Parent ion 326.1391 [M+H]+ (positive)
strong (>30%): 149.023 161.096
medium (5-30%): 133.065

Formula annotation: C19H19NO4
Precursor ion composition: C19H20NO4+
Fragmentation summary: 161.096 C11H13O+; 149.023 C8H5O3+; 133.065 C9H9O+
Identify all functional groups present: amide; benzene ring
In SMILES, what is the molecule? c1cc2c(cc1C(=O)NC(C)Cc1ccc3c(c1)CCO3)OCO2
Instrument: Orbitrap ID-X
Which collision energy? NCE 30%
